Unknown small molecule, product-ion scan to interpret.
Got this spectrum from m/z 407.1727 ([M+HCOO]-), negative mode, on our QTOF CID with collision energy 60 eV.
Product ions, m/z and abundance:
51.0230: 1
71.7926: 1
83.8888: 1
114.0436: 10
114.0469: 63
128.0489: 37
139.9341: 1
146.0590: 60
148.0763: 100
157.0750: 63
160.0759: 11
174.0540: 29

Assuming [M+HCOO]-, what neutral mass results? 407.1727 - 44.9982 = 362.1745 Da.
Mass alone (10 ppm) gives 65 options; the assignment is C21H22N4O2, error +0.6 ppm, RDBE 13.
Fragment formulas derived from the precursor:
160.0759 C10H10NO-, loss of C12H13N3O3
148.0763 C9H10NO-, loss of C13H13N3O3
128.0489 C9H6N-, loss of C13H17N3O4
114.0469 C9H6-, loss of C13H17N4O4
Bond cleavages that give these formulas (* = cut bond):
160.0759 *CCc1cccc(C(=O)NC)c1
148.0763 *Cc1cccc(C(=O)NC)c1
The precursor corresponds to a C21H22N4O2 species with structure CNC(=O)c1cccc(CCNC(=O)c2cn(C)nc2-c2ccccc2)c1.
